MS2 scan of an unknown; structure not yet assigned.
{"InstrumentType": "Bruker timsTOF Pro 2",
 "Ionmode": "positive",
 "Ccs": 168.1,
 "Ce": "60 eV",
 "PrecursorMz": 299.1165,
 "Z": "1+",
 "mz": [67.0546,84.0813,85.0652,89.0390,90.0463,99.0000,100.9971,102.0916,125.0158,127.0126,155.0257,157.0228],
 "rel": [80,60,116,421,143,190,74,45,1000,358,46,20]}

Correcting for [M+H]+, the parent compound comes out at 299.1165 - 1.0073 = 298.1092 Da.
Mass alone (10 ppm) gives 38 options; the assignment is C14H19ClN2O3, error +2.7 ppm, RDBE 6.
Interpretation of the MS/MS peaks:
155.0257 C8H8ClO+, loss of C6H12N2O2
125.0158 C7H6Cl+, loss of C7H14N2O3; chlorobenzyl
102.0916 C5H12NO+, loss of C9H8ClNO2
99.0000 C5H4Cl+, loss of C9H16N2O3
90.0463 C7H6+, loss of C7H14ClN2O3
89.0390 C7H5+, loss of C7H15ClN2O3
85.0652 C5H9O+, loss of C9H11ClN2O2
84.0813 C5H10N+, loss of C9H10ClNO3
67.0546 C5H7+, loss of C9H13ClN2O3
Fragment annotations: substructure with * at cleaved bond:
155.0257 *Cc1ccc(Cl)cc1OC
125.0158 *Cc1ccc(Cl)cc1*
102.0916 *NCC1CCCO1
85.0652 *CC1CCCO1
Pretty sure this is 1-[(4-chloro-2-methoxyphenyl)methyl]-3-[(oxolan-2-yl)methyl]urea, C14H19ClN2O3, SMILES COc1cc(Cl)ccc1CNC(=O)NCC1CCCO1.
